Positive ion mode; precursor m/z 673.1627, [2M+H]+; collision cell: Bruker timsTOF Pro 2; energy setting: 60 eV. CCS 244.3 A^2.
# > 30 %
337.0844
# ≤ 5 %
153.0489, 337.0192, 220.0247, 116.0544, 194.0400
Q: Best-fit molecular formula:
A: C16H17FN2OS2
Q: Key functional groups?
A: amide, thioether, benzene ring, thiazole, aryl fluoride
Q: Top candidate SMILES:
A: O=C(c1cnc(Cc2ccc(F)cc2)s1)N1CCCSCC1
Q: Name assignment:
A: 4-{2-[(4-fluorophenyl)methyl]-1,3-thiazole-5-carbonyl}-1,4-thiazepane
